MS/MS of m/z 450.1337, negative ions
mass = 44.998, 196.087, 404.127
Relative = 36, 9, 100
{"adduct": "[M+HCOO]-", "formula": "C22H20ClN5O", "fragments": "404.127 C22H19ClN5O-", "smiles": "N#Cc1ccc(Cn2cncc2CN2CCN(c3cccc(Cl)c3)C(=O)C2)cc1", "instrument": "Orbitrap ID-X", "collision_energy": "NCE 20"}
